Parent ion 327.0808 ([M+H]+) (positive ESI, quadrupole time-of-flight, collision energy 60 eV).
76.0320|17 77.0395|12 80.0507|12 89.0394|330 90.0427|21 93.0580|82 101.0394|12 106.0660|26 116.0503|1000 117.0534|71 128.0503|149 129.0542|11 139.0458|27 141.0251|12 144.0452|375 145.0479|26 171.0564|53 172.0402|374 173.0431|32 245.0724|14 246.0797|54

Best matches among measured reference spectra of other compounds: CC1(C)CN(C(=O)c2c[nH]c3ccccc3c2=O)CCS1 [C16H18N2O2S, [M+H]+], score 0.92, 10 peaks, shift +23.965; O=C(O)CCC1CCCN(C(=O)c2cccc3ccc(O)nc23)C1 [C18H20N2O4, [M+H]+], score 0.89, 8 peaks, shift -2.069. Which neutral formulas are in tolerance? C17H14N2O3S (+3.1 ppm), C9H18F4N2O2S2 (-3.2 ppm), C9H15F5N2O3S (+3.6 ppm), C9H11ClN10O2 (-6.1 ppm); 86 CHNOPSFCl formulas within 10 ppm. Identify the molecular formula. C17H14N2O3S. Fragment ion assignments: 246.0797 C16H10N2O+, 172.0402 C10H6NO2+, 171.0564 C10H7N2O+, 144.0452 C9H6NO+, 128.0503 C9H6N+, 116.0503 C8H6N+, 93.0580 C6H7N+. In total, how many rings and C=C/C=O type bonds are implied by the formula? 12. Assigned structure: CS(=O)c1cccc(NC(=O)c2c[nH]c3ccccc3c2=O)c1.
